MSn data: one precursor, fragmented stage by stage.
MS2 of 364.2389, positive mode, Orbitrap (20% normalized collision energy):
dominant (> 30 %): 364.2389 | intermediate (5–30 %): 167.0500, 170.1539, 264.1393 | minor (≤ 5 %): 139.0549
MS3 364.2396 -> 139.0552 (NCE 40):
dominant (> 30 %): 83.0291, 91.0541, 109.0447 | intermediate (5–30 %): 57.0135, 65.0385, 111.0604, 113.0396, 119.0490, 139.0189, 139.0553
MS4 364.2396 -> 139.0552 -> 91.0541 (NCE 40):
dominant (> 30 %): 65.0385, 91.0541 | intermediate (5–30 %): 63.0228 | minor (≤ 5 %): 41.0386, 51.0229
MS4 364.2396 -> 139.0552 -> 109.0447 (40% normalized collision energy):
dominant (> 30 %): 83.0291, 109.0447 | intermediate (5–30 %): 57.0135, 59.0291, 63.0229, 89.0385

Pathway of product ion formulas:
C20H31FN3O2+ -(C12H23N3O)-> C8H8FO+ -(CHFO)-> C7H7+
C20H31FN3O2+ -(C12H23N3O)-> C8H8FO+ -(CH2O)-> C7H6F+
Adduct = [M+H]+
Formula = C20H30FN3O2
Smiles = c1ccc(C(=O)N2CCC(CN3CCN(C)CC3)CC2)c(OCC)c1F
